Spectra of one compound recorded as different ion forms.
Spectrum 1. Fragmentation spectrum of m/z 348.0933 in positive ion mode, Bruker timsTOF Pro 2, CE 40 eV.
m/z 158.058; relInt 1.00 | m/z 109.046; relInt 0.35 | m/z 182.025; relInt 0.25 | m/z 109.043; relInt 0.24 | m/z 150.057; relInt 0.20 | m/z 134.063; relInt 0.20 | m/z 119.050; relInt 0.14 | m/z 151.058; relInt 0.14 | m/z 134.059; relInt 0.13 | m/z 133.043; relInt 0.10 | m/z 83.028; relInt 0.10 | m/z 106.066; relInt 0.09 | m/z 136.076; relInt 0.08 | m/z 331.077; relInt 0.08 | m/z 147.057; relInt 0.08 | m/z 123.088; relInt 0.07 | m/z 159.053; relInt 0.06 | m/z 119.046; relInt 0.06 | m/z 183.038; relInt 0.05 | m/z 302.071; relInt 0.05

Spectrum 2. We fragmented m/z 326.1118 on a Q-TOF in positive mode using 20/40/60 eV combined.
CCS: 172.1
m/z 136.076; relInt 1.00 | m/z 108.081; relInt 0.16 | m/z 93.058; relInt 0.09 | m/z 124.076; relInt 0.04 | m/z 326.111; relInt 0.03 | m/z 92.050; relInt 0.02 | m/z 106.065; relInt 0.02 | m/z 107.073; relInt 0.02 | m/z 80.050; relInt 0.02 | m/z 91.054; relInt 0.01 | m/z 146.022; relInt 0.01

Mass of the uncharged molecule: 325.1041 from 348.0933 as [M+Na]+; 325.1045 from 326.1118 as [M+H]+.
{"formula": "C15H14F3N3O2", "fragments": "from the [M+H]+ precursor, 136.076 C8H10NO+, 124.076 C7H10NO+, 108.081 C7H10N+, 93.058 C6H7N+", "smiles": "Cc1cc(C)c(CNC(=O)c2ccc(C(F)(F)F)cn2)c(=O)[nH]1"}
